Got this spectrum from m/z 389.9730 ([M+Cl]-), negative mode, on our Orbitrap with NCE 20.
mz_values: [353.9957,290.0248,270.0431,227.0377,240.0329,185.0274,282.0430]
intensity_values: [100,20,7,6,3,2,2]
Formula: C12H15Cl2NO5S
Precursor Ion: C12H15Cl3NO5S-
Fragments: 353.9957 C12H14Cl2NO5S-; 290.0248 C11H13ClNO4S-; 270.0431 C11H12NO5S-; 240.0329 C10H10NO4S-; 227.0377 C10H11O4S-
Neutral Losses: ClH (hydrogen chloride) to 353.9957
Smiles: CS(=O)(=O)c1ccc(C(O)C(CO)NC(=O)C(Cl)Cl)cc1
Name: thiamphenicol
